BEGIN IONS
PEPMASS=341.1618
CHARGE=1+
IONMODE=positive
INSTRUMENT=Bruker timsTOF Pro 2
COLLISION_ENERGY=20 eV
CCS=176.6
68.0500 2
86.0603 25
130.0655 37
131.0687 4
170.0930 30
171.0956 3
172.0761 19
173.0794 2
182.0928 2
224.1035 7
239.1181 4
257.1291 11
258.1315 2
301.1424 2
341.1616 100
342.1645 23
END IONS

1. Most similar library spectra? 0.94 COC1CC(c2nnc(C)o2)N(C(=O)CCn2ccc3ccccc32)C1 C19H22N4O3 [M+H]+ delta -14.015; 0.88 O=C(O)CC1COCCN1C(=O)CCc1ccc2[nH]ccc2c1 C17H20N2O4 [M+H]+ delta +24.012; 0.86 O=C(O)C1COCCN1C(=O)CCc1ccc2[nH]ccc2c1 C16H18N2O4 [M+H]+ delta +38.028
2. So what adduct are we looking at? [M+H]+
3. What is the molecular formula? C18H20N4O3
4. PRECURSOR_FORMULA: C18H21N4O3+
5. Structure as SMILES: Cc1noc(C2CC(O)CN2C(=O)CCn2ccc3ccccc32)n1
